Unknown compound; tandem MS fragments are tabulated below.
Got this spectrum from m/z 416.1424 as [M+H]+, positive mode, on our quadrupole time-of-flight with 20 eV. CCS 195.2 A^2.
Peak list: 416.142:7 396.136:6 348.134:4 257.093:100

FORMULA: C21H19F2N3O4
SMILES: Cc1noc(C)c1CC(=O)Nc1cccc(C(=O)Nc2cccc(OC(F)F)c2)c1
